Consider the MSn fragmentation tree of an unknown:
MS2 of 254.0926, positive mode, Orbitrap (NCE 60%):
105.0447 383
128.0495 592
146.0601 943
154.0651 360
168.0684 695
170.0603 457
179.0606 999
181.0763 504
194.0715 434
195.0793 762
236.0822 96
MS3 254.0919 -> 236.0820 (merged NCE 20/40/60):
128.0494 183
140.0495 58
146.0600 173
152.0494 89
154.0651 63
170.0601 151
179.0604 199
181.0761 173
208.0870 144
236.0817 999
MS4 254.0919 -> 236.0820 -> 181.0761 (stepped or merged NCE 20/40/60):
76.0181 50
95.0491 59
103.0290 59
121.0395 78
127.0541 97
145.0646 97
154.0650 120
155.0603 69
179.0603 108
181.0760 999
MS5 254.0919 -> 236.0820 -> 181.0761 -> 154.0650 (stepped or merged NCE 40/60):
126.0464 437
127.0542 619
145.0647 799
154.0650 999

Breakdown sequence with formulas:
C14H12N3O2+ -(H2O)-> C14H10N3O+ -(C2HNO)-> C12H9N2+ -(CHN)-> C11H8N+
What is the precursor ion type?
[M+H]+
Formula:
C14H11N3O2
Identify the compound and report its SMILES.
Cn1nc(C(=O)O)c2c(-c3ccccc3)ccnc21
